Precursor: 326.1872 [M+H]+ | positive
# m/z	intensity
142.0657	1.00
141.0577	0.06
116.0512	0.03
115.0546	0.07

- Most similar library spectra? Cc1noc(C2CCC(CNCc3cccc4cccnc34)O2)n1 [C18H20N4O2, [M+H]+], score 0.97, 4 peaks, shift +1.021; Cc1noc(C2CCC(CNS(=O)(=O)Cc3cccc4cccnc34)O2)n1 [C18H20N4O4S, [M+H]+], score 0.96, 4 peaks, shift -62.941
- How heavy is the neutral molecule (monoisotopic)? 325.1790
- Give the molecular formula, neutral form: C19H23N3O2
- Annotate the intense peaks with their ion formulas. 142.0657 C10H8N+, 141.0577 C10H7N+
- Tentative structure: CNC(=O)CC1CCN(C(=O)Cc2cccc3cccnc23)CC1
- What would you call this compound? N-methyl-2-{1-[2-(quinolin-8-yl)acetyl]piperidin-4-yl}acetamide
- Instrument: Bruker timsTOF Pro 2
- Which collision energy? 60 eV
- Collision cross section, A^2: 174.9
